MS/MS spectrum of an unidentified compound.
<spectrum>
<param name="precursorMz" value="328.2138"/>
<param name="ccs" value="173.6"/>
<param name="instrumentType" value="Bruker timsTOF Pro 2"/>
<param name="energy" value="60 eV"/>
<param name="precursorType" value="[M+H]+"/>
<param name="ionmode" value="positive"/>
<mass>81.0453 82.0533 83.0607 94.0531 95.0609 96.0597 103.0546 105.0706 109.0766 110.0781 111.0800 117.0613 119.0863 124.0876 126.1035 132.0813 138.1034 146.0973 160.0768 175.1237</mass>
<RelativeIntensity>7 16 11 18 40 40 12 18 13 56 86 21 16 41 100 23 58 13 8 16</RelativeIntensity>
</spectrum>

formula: C18H25N5O
smiles: Cc1ccccc1C1C(=O)NCCN1Cc1cnc(N(C)C)n1C
name: 4-{[2-(dimethylamino)-1-methyl-1H-imidazol-5-yl]methyl}-3-(2-methylphenyl)piperazin-2-one
